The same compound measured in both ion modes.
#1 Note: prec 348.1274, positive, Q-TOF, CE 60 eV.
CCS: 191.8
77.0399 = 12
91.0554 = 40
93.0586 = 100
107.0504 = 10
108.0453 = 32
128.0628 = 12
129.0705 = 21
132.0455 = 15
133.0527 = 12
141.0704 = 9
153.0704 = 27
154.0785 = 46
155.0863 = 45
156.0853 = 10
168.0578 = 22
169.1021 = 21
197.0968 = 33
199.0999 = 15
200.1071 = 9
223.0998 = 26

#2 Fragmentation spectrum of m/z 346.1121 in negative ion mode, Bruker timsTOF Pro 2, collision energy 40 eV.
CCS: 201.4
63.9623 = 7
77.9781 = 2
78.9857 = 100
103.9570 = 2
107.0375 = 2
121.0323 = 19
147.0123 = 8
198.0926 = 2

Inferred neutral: 347.1201 from 348.1274 as [M+H]+, 347.1194 from 346.1121 as [M-H]-
1. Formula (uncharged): C18H21NO4S
2. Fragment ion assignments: from the [M+H]+ precursor, 155.0863 C12H11+; 154.0785 C12H10+; 108.0453 C6H6NO+; 93.0586 C6H7N+; 91.0554 C7H7+
3. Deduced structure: CCCS(=O)(=O)CC(=O)Nc1ccc(Oc2ccc(C)cc2)cc1
